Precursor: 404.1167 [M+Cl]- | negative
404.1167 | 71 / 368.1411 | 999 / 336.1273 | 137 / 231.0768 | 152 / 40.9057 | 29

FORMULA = C20H20FN3O3
PRECURSOR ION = C20H20ClFN3O3-
SMILES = CNC(=O)c1cccc(NC(=O)C2CC(=O)N(c3ccc(F)c(C)c3)C2)c1
INSTRUMENT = Orbitrap ID-X
COLLISION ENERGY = NCE 15%
